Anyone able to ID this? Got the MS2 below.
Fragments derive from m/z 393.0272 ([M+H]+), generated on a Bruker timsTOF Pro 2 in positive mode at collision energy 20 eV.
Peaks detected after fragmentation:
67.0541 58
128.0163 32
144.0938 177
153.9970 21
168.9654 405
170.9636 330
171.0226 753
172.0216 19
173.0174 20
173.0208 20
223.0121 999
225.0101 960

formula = C17H17BrN2O2S
name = N2-[(4-bromophenyl)(cyclobutyl)methyl]thiophene-2,4-dicarboxamide
smiles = NC(=O)c1csc(C(=O)NC(c2ccc(Br)cc2)C2CCC2)c1
